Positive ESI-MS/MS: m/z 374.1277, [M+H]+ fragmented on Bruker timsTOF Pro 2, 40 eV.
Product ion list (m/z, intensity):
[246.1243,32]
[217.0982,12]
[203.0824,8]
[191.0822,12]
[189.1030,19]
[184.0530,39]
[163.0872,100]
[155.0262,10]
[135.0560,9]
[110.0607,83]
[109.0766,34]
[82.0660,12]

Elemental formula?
C19H20ClN3O3
What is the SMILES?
CN(C(=O)C1CC(=O)N(CCOc2ccccc2Cl)C1)c1cccnc1
